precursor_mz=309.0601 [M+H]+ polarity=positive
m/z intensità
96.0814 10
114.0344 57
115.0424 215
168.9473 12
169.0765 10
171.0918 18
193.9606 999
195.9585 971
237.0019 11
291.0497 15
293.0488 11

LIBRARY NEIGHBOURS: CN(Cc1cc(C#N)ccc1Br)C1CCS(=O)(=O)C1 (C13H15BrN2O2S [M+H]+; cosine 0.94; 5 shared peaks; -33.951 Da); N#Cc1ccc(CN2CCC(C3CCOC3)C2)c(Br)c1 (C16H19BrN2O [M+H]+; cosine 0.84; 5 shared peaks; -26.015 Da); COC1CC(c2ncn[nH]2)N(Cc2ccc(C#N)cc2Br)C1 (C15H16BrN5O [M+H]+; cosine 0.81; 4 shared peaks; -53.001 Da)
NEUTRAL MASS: 308.0524
FORMULA: C14H17BrN2O
FRAGMENTS: 193.9606 C8H5BrN+, 115.0424 C8H5N+, 114.0344 C8H4N+
SMILES: CN(Cc1ccc(C#N)cc1Br)CC(O)C1CC1
INSTRUMENT: Bruker timsTOF Pro 2
COLLISION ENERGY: 40 eV
CCS: 163.7
